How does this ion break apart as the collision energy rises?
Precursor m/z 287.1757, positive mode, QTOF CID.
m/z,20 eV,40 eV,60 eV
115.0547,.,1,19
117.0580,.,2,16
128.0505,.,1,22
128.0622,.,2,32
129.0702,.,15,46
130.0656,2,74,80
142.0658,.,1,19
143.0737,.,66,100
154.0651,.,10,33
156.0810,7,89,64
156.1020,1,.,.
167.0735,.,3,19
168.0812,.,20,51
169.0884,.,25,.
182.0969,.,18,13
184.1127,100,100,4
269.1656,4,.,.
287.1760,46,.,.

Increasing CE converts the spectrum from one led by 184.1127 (C13H14N+) to one led by 143.0737 (C10H9N+).
adduct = [M+H]+
fragments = 184.1127 C13H14N+; 182.0969 C13H12N+; 169.0884 C12H11N+; 168.0812 C12H10N+; 167.0735 C12H9N+; 156.0810 C11H10N+; 154.0651 C11H8N+; 143.0737 C10H9N+
formula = C17H22N2O2
smiles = O=C(O)CCCN1CCCCC1c1cc2ccccc2[nH]1
name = 4-[2-(1H-indol-2-yl)piperidin-1-yl]butanoic acid
